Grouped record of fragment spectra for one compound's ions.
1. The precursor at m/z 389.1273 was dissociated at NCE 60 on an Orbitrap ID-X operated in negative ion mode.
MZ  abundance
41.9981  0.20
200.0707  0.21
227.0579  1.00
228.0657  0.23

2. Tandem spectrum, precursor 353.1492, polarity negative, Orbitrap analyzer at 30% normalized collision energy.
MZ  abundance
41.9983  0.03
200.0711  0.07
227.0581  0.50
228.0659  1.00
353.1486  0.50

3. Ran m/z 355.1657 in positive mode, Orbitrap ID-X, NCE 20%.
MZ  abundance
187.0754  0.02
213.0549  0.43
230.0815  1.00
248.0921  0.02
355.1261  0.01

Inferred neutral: 354.1579 from 389.1273 as [M+Cl]-; 354.1565 from 353.1492 as [M-H]-; 354.1584 from 355.1657 as [M+H]+
Neutral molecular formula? C20H22N2O4. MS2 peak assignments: from the [M+H]+ precursor, 230.0815 C13H12NO3+, 213.0549 C13H9O3+. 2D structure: NC(=O)c1cccc(-c2cc(OC(=O)NC3CCCCC3)ccc2O)c1.
